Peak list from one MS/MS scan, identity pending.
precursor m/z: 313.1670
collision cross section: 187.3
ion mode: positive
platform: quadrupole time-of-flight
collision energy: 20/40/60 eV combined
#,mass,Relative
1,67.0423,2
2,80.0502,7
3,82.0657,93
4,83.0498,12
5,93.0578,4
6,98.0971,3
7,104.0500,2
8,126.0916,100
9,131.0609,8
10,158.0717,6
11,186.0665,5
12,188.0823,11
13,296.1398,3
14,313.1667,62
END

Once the [M+H]+ adduct is accounted for, M = 313.1670 - 1.0073 = 312.1597 Da.
Against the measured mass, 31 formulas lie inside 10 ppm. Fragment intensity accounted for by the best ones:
C14H21FN4O3 -0.1 ppm, 91%
C8H22FN8O2P +3.2 ppm, 94%
C17H20N4O2 +3.5 ppm, 100%
C10H17FN10O +8.5 ppm, 98%
C17H20N4O2 was retained as the molecular formula: +3.5 ppm, RDBE 10, best fragment agreement.
Can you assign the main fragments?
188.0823 C10H10N3O+, loss of C7H11NO
186.0665 C10H8N3O+, loss of C7H13NO
158.0717 C9H8N3+, loss of C8H13NO2
126.0916 C7H12NO+, loss of C10H9N3O
93.0578 C6H7N+, loss of C11H14N3O2
83.0498 C5H7O+, loss of C12H14N4O
82.0657 C5H8N+, loss of C12H13N3O2
80.0502 C5H6N+, loss of C12H15N3O2
Bond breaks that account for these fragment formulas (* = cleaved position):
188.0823 *Nc1ccc(Oc2cnccn2)cc1
186.0665 *Nc1ccc(Oc2cnccn2)cc1
126.0916 *C(=O)CC1CCNCC1
93.0578 *Nc1ccc(*)cc1
Hence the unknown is O=C(CC1CCNCC1)Nc1ccc(Oc2cnccn2)cc1, corresponding to C17H20N4O2.
